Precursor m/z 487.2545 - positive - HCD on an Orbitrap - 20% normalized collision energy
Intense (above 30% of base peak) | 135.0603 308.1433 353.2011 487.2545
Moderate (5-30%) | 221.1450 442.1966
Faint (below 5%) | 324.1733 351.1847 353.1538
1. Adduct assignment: [M+H]+
2. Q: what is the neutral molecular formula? C26H35FN4O2S
3. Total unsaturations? 11
4. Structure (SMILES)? CN(C)C1CN(C2CCc3cccc(F)c32)CC1c1ccc(N2CCN(S(C)(=O)=O)CC2)cc1
